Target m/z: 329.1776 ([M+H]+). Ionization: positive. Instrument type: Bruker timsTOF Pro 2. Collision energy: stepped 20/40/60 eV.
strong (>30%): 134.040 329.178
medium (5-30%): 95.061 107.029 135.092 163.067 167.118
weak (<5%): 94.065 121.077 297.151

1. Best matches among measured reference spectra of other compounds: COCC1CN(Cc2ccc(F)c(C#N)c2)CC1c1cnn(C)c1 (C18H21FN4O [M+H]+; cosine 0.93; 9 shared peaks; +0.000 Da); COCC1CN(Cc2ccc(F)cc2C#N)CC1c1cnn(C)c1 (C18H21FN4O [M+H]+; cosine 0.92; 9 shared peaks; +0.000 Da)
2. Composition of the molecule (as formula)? C18H21FN4O
3. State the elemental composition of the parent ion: C18H22FN4O+
4. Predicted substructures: methoxy, tertiary amine, nitrile, benzene ring, pyrrolidine, pyrazole, aryl fluoride
5. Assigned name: 4-fluoro-3-{[(3S,4R)-3-(methoxymethyl)-4-(1-methyl-1H-pyrazol-4-yl)pyrrolidin-1-yl]methyl}benzonitrile
6. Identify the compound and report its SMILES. COCC1CN(Cc2cc(C#N)ccc2F)CC1c1cnn(C)c1
